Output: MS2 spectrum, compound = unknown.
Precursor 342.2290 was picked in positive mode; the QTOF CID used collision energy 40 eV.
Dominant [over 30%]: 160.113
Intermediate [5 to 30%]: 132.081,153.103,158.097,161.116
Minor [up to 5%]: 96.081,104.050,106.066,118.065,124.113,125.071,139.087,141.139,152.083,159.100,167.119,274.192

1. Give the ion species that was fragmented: [M+H]+
2. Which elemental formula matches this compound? C19H27N5O
3. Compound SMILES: CN(C(=O)NCCCn1ccnc1)C1CCCN(c2ccccc2)C1
